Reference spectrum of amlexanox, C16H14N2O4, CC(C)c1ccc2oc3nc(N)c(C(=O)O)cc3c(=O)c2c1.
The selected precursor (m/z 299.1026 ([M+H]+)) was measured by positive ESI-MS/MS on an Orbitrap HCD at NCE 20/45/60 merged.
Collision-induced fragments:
Mz 213.066 Int 13; Mz 214.050 Int 14; Mz 238.086 Int 11; Mz 244.097 Int 31; Mz 256.097 Int 20; Mz 257.056 Int 16; Mz 281.092 Int 43; Mz 299.103 Int 100
